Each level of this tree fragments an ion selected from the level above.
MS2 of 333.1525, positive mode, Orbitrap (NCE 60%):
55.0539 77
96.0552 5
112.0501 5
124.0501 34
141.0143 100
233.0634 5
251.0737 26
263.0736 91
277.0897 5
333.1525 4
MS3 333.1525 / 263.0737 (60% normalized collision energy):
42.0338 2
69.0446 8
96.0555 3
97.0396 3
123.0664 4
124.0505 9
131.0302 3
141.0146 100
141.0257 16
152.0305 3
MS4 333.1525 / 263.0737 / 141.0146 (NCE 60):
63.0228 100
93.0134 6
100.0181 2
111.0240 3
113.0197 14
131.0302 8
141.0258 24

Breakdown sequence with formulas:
C17H19F2N4O+, minus C5H10 gives C12H9F2N4O+, minus C5H6N4 gives C7H3F2O+
Adduct	[M+H]+
Formula	C17H18F2N4O
Name	N-[2-(AZEPAN-1-YL)PYRIMIDIN-5-YL]-2,5-DIFLUOROBENZAMIDE
Smiles	O=C(Nc1cnc(N2CCCCCC2)nc1)c1cc(F)ccc1F
